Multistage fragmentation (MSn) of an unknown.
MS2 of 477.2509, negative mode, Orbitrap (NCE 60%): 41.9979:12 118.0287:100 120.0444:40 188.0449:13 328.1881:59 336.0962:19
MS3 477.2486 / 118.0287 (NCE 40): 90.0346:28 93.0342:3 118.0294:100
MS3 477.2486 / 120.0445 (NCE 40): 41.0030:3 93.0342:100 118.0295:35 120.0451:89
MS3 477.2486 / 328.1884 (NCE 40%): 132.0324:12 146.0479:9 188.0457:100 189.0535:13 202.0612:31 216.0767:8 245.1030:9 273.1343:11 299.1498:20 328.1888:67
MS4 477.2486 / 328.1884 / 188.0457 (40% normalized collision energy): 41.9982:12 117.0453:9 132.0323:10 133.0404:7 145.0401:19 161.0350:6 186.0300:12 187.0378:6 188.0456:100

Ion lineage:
C27H33N4O4-, minus C9H9O2 gives C18H24N4O2-, minus C9H18N gives C9H6N3O2-
{"adduct": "[M-H]-", "formula": "C27H34N4O4", "smiles": "CCC1CCCCN1CCCNC(=O)c1ccc2c(=O)n(Cc3ccc(OC)cc3)c(=O)[nH]c2c1"}
